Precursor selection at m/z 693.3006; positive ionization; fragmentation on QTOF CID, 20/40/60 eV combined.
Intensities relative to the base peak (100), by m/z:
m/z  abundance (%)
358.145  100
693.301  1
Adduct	[2M+Na]+
Formula	C18H25NO3S
Fragments	358.145 C18H25NNaO3S+
Rdbe	7
